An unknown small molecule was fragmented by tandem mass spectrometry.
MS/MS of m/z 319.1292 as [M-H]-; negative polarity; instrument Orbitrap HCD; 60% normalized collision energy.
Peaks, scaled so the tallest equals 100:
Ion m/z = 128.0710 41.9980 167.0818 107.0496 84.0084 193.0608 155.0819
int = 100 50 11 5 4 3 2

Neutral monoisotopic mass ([M-H]-): 319.1292 + 1.0073 = 320.1365 Da
Filtering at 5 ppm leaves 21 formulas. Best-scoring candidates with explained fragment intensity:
C10H21N6O4P +0.9 ppm, 100%
C16H20N2O5 -2.3 ppm, 100%
C9H17FN8O4 +2.5 ppm, 100%
Tied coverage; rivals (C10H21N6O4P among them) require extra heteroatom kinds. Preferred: C16H20N2O5, -2.3 ppm, RDBE 8.
Reading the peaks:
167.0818 C8H11N2O2-, loss of C8H8O3
128.0710 C6H10NO2-, loss of C10H9NO3
107.0496 C7H7O-, loss of C9H12N2O4
84.0084 C3H2NO2-, loss of C13H17NO3
41.9980 CNO-, loss of C15H19NO4; cyanate
Here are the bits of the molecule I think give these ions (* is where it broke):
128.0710 *N1CCCC1(C)C(=O)O
107.0496 *OCc1ccccc1
84.0084 *C(=O)CNC(*)=O
Note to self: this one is CC1(C(=O)O)CCCN1C(=O)CNC(=O)OCc1ccccc1, C16H20N2O5.
